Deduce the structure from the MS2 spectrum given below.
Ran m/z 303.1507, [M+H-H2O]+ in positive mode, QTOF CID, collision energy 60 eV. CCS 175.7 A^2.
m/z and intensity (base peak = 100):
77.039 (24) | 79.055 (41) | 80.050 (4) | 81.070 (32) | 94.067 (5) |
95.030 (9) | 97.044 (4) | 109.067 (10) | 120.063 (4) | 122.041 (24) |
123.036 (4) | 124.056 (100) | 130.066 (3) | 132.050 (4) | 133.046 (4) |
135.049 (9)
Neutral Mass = 320.1536
Diagnostic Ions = 77.039 = phenyl
Formula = C17H21FN2O3
Rdbe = 8
Smiles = c1cccc(N2CCC(NC(=O)CC3(O)CCCC3)C2=O)c1F
